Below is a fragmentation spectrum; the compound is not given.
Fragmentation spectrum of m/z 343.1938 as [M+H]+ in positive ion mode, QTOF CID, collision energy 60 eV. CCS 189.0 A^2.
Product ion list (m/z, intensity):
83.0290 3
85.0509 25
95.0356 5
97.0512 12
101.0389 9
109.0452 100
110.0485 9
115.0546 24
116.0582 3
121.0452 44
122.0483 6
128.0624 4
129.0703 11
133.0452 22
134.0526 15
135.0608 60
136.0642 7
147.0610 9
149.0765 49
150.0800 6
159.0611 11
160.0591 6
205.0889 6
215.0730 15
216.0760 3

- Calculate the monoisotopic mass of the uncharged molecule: 342.1856
- Formula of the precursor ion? C19H24FN4O+
- Loss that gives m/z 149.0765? C9H14N4O
- What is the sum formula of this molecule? C19H23FN4O
- What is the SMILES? O=C(Nc1ncn(C2CCCCC2)n1)C1(c2cccc(F)c2)CCC1
